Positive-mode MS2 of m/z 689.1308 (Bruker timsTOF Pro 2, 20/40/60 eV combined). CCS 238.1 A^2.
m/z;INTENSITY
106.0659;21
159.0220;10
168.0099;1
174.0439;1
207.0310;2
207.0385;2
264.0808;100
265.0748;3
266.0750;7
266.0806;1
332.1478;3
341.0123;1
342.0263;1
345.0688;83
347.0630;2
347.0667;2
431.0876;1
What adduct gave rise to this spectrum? [2M+H]+
Best-fit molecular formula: C12H16N4O4S2
Annotate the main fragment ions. 159.0220 C5H7N2O2S+; 106.0659 C7H8N+
Deduced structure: c1cc(CS(N)(=O)=O)ccc1NS(=O)(=O)c1c(C)n[nH]c1C
